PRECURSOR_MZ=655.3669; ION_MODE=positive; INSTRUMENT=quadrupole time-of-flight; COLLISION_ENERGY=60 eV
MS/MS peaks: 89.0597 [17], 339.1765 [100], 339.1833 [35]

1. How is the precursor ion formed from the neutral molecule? [2M+Na]+
2. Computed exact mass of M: 316.1899
3. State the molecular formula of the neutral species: C17H24N4O2
4. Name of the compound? 1-[2-(3-methoxyphenyl)-2-methylpropyl]-3-[(1-methyl-1H-pyrazol-5-yl)methyl]urea
5. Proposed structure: c1ccc(OC)cc1C(C)(C)CNC(=O)NCc1ccnn1C
